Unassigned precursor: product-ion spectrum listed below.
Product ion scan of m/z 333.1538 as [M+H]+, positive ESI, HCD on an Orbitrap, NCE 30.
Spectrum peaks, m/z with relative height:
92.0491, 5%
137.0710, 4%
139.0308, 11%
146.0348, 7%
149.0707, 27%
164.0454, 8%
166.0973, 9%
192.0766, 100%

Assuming [M+H]+, subtracting the adduct gives 333.1538 - 1.0073 = 332.1465 Da for the neutral.
We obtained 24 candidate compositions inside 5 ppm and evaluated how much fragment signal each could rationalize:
C14H19F3N4O2 +1.5 ppm, 96%
C12H16N10O2 +2.3 ppm, 94%
C10H21N8O3P -2.7 ppm, 96%
C9H20ClF3N8 +4.1 ppm, 75%
Coverage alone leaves C14H19F3N4O2 and C10H21N8O3P tied. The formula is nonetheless C14H19F3N4O2 (+1.5 ppm, RDBE 6).
Fragment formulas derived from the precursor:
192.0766 C9H10N3O2+, loss of C5H10F3N
166.0973 C8H12N3O+, loss of C6H8F3NO
164.0454 C7H6N3O2+, loss of C7H14F3N
149.0707 C8H9N2O+, loss of C6H11F3N2O
146.0348 C7H4N3O+, loss of C7H16F3NO
Pieces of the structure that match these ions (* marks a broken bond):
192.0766 *C(=O)N1CCc2c(ncn(C)c2=O)C1
166.0973 *N1CCc2c(ncn(C)c2=O)C1
149.0707 *CCc1c(C*)ncn(C)c1=O
146.0348 *N1CCc2c(ncn(*)c2=O)C1
Result: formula C14H19F3N4O2, SMILES CC(C)C(NC(=O)N1CCc2c(ncn(C)c2=O)C1)C(F)(F)F
